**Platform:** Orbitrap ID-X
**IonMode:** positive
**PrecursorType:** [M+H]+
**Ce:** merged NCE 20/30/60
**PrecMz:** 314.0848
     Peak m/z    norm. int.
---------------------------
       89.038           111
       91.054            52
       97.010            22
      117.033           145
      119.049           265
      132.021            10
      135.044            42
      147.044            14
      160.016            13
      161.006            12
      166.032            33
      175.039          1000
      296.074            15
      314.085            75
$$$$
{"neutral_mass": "313.0773", "fragments": "175.039 C10H7O3+, 119.049 C8H7O+, 117.033 C8H5O+", "formula": "C17H15NO3S", "groups": "amide; methoxy; thioether; benzene ring; furan", "smiles": "COc1cccc2cc(C(=O)Nc3ccccc3SC)oc12"}
